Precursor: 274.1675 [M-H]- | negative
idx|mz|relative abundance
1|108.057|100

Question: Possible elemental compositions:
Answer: C14H21N5O (+0.6 ppm), C14H29NS2 (+2.3 ppm), C12H26N3O2P (-5.4 ppm); 7 CHNOPSFCl formulas within 10 ppm
Question: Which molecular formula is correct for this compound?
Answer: C14H21N5O
Question: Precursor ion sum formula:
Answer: C14H20N5O-
Question: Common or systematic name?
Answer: 3-(2-methylpyrimidin-4-yl)-1-[1-(prop-2-en-1-yl)piperidin-4-yl]urea
Question: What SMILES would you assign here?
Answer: C(=O)(Nc1ccnc(C)n1)NC1CCN(CC=C)CC1
Question: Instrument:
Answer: Bruker timsTOF Pro 2
Question: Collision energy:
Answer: 20/40/60 eV combined
Question: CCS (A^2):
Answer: 172.8
